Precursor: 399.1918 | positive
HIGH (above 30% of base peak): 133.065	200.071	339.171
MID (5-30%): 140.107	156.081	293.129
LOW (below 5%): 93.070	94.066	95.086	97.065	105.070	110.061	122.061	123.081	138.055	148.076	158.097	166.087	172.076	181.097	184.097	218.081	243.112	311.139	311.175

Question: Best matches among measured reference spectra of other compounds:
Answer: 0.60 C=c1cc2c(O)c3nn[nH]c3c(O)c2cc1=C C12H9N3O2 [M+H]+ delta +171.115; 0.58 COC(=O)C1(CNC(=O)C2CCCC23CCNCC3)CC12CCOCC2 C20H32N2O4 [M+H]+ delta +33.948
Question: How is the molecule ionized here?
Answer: [M+H]+
Question: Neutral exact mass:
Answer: 398.1842
Question: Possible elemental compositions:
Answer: C22H26N2O5 (+0.9 ppm), C21H31ClO5 (-3.7 ppm), C15H28F6N2OS (+4.7 ppm), C22H35ClS2 (-5.9 ppm), C12H30N8O3S2 (-9.3 ppm); 100 CHNOPSFCl formulas within 10 ppm
Question: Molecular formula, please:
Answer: C22H26N2O5
Question: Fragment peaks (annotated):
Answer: 339.171 C20H23N2O3+, 200.071 C12H10NO2+, 156.081 C11H10N+, 140.107 C8H14NO+, 133.065 C9H9O+
Question: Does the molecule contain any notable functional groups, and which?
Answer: carboxylic acid, amide, benzene ring, pyrrolidine
Question: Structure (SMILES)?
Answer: CCc1ccc(-c2cc(C(=O)N3CC4(CCOCC4)CC3CC(=O)O)no2)cc1
Question: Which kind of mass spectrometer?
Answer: Bruker timsTOF Pro 2
Question: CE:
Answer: 40 eV
Question: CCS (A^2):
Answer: 204.0
